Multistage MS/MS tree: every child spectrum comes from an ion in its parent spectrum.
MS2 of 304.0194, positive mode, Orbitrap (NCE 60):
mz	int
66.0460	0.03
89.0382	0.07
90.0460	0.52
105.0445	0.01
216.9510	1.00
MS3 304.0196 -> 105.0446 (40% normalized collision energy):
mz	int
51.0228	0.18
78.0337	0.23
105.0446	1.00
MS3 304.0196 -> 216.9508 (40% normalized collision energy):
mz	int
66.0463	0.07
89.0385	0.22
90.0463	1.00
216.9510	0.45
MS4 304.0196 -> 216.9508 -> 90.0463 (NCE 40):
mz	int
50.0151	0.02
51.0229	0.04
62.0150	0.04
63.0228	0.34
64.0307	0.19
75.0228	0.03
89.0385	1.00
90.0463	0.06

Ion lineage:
C11H15INO+ -(C4H9NO)-> C7H6I+ -(I)-> C7H6+
Q: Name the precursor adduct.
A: [M+H]+
Q: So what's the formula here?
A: C11H14INO
Q: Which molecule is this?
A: 4-(4-Iodobenzyl)morpholine
Q: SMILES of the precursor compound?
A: Ic1ccc(CN2CCOCC2)cc1
